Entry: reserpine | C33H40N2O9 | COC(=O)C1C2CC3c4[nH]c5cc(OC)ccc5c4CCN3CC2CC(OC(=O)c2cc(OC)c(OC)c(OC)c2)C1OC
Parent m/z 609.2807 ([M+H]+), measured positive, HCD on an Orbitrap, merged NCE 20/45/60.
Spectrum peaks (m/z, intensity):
159.068: 111 (C10H9NO+); 174.092: 763 (C11H12NO+); 192.102: 87 (C11H14NO2+); 195.065: 999 (C10H11O4+); 236.129: 115 (C13H18NO3+); 365.187: 92 (C22H25N2O3+); 397.213: 149 (C23H29N2O4+); 609.281: 715 (C33H41N2O9+)
